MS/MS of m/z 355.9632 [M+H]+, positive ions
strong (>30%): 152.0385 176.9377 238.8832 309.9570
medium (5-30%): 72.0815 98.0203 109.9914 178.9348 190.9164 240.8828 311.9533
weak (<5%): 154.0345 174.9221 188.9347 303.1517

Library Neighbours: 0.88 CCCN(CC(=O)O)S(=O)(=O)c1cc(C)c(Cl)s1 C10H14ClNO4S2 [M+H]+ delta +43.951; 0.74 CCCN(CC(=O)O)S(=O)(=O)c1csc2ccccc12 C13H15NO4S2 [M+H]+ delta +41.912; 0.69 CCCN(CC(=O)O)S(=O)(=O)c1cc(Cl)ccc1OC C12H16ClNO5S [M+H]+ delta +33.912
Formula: C10H14BrNO4S2
Fragments: 238.8832 C5H4BrO2S2+; 176.9377 C5H6BrS+; 152.0385 C4H10NO3S+
Smiles: CCCN(CC(=O)O)S(=O)(=O)c1sc(C)cc1Br
Instrument: Bruker timsTOF Pro 2
Collision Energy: 20 eV
Ccs: 159.5
